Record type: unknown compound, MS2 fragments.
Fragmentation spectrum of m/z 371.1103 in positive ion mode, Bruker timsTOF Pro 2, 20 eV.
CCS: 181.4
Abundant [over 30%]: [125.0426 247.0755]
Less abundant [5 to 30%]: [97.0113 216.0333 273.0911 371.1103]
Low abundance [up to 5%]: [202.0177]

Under [M+H]+, neutral M equals 371.1103 - 1.0073 = 370.1030 Da.
Mass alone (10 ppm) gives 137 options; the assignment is C16H22N2O4S2, error +2.5 ppm, RDBE 7.
MS2 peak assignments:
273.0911 C11H17N2O4S+, loss of C5H6S
247.0755 C9H15N2O4S+, loss of C7H8S
216.0333 C8H10NO4S+, loss of C8H13NS
125.0426 C7H9S+, loss of C9H14N2O4S
97.0113 C5H5S+, loss of C11H18N2O4S
The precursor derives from 4-(dimethylsulfamoyl)-N,5-dimethyl-N-[1-(thiophen-3-yl)propan-2-yl]furan-2-carboxamide (C16H22N2O4S2), SMILES Cc1oc(C(=O)N(C)C(C)Cc2ccsc2)cc1S(=O)(=O)N(C)C.
The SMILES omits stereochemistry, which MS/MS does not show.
